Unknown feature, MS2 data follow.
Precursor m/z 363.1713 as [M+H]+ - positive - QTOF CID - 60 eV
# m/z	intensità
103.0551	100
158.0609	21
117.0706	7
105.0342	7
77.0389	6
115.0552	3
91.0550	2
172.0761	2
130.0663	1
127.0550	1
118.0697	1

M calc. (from [M+H]+): 363.1713 - 1.0073 = 362.1640 Da
Note: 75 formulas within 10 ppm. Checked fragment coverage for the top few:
C19H23FN2O4 -0.4 ppm, 99%
C15H22N8OS +0.8 ppm, 100%
C22H22N2O3 +2.7 ppm, 99%
Tied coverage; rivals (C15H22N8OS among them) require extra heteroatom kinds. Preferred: C22H22N2O3, +2.7 ppm, RDBE 13.
The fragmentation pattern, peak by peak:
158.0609 C10H8NO+, loss of C12H15NO2
117.0706 C9H9+, loss of C13H14N2O3
105.0342 C7H5O+, loss of C15H18N2O2
103.0551 C8H7+, loss of C14H16N2O3
77.0389 C6H5+, loss of C16H18N2O3; phenyl
Cleavage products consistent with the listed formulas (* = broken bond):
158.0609 *Cc1ncc(-c2ccccc2)o1
105.0342 *OC(*)c1ccccc1
103.0551 *CC(*)c1ccccc1
Formula C22H22N2O3 - structure c1cccc(C2CN(C(=O)CCc3ncc(-c4ccccc4)o3)CCO2)c1.
